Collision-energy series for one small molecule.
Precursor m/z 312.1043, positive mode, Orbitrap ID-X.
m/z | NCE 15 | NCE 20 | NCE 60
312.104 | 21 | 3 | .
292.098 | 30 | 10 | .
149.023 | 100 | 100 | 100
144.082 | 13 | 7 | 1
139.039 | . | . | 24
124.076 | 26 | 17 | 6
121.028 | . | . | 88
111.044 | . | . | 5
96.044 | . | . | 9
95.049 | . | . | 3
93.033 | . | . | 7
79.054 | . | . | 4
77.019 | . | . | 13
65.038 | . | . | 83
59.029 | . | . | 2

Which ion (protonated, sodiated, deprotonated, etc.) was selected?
[M+H]+
What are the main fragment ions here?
292.098 C15H15FNO4+, 149.023 C8H5O3+, 144.082 C7H11FNO+, 124.076 C7H10NO+, 121.028 C7H5O2+, 77.019 C3H3F2+, 65.038 C5H5+
Chemical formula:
C15H15F2NO4
Give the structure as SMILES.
O=C(O)c1cccc(C(=O)NCC23OCCCC2C3(F)F)c1
